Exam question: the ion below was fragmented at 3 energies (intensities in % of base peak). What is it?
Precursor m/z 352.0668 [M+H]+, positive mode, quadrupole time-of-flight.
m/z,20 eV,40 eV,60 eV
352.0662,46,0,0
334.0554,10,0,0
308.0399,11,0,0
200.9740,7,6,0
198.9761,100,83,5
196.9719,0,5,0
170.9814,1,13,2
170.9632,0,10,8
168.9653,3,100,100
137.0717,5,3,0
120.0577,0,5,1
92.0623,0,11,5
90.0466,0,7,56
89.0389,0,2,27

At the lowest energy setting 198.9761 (C8H8BrO+) is the base peak; at the highest, 168.9653 (C7H6Br+) is.
1. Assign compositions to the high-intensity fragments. 334.0554 C15H17BrN3O+; 308.0399 C13H15BrN3O+; 198.9761 C8H8BrO+; 170.9814 C7H8Br+; 168.9653 C7H6Br+; 92.0623 C7H8+; 90.0466 C7H6+; 89.0389 C7H5+
2. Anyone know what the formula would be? C15H18BrN3O2
3. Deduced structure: COc1ccc(Br)cc1CNC1CCOC1c1ccn[nH]1
